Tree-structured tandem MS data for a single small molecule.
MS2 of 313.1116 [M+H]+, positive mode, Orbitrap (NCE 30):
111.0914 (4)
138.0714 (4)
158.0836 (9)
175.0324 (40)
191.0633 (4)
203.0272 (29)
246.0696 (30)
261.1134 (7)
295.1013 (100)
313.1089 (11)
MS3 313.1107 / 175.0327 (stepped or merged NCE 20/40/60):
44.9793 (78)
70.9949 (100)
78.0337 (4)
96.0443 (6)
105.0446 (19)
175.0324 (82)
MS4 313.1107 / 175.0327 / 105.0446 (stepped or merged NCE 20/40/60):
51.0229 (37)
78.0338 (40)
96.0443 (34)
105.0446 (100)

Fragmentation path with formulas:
C16H17N4OS+, minus C7H10N2O gives C9H7N2S+
{"formula": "C16H16N4OS", "smiles": "O=C(Cc1csc(-c2ccccn2)n1)NCCn1cccc1"}
